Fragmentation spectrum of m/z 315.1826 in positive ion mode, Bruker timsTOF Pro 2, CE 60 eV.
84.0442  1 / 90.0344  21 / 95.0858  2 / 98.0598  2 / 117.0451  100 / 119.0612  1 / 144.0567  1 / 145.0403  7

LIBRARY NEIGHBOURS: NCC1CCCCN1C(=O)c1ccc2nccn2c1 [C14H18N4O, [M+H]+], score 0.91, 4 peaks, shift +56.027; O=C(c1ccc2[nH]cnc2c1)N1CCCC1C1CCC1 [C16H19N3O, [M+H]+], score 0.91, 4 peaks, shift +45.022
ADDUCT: [M+H]+
FORMULA: C17H22N4O2
SMILES: CC(C)(C)C1NC(=O)CCC1NC(=O)c1cc2cccn2cn1
